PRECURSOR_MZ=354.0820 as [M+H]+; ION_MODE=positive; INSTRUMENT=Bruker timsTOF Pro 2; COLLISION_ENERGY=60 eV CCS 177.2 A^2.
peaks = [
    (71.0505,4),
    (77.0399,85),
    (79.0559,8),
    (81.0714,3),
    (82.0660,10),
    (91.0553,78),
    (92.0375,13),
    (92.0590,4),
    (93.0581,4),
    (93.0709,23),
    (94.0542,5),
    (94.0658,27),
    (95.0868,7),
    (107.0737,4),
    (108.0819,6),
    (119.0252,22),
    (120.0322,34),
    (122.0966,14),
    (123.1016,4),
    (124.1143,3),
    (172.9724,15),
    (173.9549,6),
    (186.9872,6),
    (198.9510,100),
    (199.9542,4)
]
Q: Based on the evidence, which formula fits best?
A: C15H20BrN3O2
Q: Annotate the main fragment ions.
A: 198.9510 C6H4BrN2O+, 120.0322 C6H4N2O+, 94.0658 C6H8N+, 91.0553 C7H7+, 77.0399 C6H5+
Q: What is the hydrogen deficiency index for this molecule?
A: 7
Q: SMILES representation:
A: COC1CC(N(C)C(=O)Nc2ccncc2Br)C12CCC2
